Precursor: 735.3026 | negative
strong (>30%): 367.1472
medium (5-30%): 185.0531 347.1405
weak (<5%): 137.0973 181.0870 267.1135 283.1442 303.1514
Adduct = [2M-H]-
Formula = C18H22F2N2O4
Fragments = 367.1472 C18H21F2N2O4-; 303.1514 C17H20FN2O2-; 185.0531 C8H7F2N2O-; 181.0870 C10H13O3-
Groups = carboxylic acid, amide, benzene ring, aryl fluoride
Smiles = CC(=O)Nc1cc(NC(=O)CC2(CC(=O)O)CCCCC2)c(F)cc1F
Instrument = Bruker timsTOF Pro 2
Collision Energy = stepped 20/40/60 eV
Ccs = 255.8
